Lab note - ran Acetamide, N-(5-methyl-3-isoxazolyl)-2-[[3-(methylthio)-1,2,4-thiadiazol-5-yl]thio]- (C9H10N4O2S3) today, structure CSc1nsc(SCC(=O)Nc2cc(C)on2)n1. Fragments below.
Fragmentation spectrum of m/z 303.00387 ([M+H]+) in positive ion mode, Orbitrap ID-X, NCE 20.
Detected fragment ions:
major:
204.95578 [C5H5N2OS3+]
moderate:
99.05515 [C4H7N2O+] / 139.05012 [C6H7N2O2+] / 176.96094 [C4H5N2S3+] / 194.97146 / 303.00404 [C9H11N4O2S3+]
minor:
103.96222 / 131.95712
